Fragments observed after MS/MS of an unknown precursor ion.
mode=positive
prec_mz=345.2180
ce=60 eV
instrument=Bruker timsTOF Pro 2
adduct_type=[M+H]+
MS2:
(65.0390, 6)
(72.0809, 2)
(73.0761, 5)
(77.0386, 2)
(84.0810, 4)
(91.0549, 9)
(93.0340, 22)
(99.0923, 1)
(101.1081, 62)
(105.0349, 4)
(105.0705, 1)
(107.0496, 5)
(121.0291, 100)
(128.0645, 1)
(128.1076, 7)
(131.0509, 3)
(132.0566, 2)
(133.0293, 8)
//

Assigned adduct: [M+H]+. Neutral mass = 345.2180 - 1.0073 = 344.2107 Da.
Against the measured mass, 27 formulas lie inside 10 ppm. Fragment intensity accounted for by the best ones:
C13H28N8OS +0.1 ppm, 98%
C20H28N2O3 +2.1 ppm, 100%
C15H29ClN6O +4.6 ppm, 96%
C16H24N8O +9.9 ppm, 100%
Equally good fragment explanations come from C20H28N2O3 and C16H24N8O. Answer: C20H28N2O3, with +2.1 ppm error and RDBE 8.
Fragment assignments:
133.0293 C8H5O2+, loss of C12H24N2O
128.1076 C7H14NO+, loss of C13H15NO2
121.0291 C7H5O2+, loss of C13H24N2O
101.1081 C5H13N2+, loss of C15H16O3
93.0340 C6H5O+, loss of C14H24N2O2
91.0549 C7H7+, loss of C13H22N2O3
65.0390 C5H5+, loss of C15H24N2O3
Substructures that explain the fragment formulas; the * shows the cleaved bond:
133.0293 *COc1ccccc1C(*)=O
121.0291 *Oc1ccccc1C(*)=O
101.1081 *N1CCCN(*)CC1
93.0340 *Oc1ccccc1*
Match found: C20H28N2O3 / CC(C)C(=O)N1CCCN(C(=O)c2ccccc2OCC2CC2)CC1
